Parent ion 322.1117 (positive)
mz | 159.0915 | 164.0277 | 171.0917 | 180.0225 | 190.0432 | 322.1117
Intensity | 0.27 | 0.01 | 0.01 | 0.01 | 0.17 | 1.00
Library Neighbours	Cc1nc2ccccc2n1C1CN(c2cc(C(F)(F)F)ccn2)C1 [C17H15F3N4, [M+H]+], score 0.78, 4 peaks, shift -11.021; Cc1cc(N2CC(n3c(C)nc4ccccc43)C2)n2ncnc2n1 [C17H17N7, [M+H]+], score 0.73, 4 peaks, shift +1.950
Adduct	[M+H]+
Neutral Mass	321.1048
Formula	C17H15N5S
Precursor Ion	C17H16N5S+
Smiles	Cc1nc2ccccc2n1C1CN(c2nc3cnccc3s2)C1
Instrument	Orbitrap ID-X
Collision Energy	20% (normalized)
